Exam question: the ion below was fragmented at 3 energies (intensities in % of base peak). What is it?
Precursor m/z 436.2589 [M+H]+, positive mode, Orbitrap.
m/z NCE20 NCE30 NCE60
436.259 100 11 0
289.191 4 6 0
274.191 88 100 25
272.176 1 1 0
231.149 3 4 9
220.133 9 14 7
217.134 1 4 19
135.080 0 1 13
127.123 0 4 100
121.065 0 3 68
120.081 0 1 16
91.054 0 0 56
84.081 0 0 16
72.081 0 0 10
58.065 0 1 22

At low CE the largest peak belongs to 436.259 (C26H34N3O3+); by high CE, 127.123 (C7H15N2+) is largest.
- Which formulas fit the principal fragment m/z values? 274.191 C16H24N3O+, 220.133 C13H18NO2+, 217.134 C13H17N2O+, 135.080 C9H11O+, 127.123 C7H15N2+, 121.065 C8H9O+, 120.081 C8H10N+, 91.054 C7H7+
- What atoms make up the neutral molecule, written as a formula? C26H33N3O3
- Candidate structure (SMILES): C1CN(C(=O)CCc2ccccc2OC)CCCN1C1CCN(Cc2ccccc2)C1=O
- Common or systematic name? 1-BENZYL-3-{4-[3-(2-METHOXYPHENYL)PROPANOYL]-1,4-DIAZEPAN-1-YL}PYRROLIDIN-2-ONE
